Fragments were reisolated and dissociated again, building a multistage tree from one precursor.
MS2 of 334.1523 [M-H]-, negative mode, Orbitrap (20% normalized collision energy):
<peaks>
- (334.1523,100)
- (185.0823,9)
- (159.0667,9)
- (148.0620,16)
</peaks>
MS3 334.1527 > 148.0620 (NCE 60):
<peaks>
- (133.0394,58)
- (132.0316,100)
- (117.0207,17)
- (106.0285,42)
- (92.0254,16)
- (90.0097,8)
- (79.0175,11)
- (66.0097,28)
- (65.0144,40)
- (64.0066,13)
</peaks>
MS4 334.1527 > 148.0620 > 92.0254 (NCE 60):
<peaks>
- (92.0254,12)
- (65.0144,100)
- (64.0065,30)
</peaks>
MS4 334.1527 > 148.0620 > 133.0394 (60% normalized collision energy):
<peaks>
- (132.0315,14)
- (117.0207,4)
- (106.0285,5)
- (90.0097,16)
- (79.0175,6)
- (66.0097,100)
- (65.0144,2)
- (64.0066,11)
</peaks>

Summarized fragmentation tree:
C16H16N9- -(C10H10N4)-> C6H6N5- -(C2H4N2)-> C4H2N3-
C16H16N9- -(C10H10N4)-> C6H6N5- -(CH3)-> C5H3N5-
{"formula": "C16H17N9", "smiles": "Cn1cnc2c(N3CCN(c4ncnc5cc[nH]c45)CC3)ncnc21"}
